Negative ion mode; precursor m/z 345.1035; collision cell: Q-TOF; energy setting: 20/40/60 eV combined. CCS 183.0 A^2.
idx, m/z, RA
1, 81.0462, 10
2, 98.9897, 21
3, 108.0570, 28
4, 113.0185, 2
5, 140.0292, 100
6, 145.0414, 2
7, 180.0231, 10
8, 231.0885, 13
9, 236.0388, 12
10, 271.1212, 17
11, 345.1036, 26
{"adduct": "[M-H]-", "neutral_mass": "346.1100", "formula": "C16H18N4O3S", "smiles": "c12cc(NC(=O)CSc3nncn3CC=C)ccc1OCCCO2"}
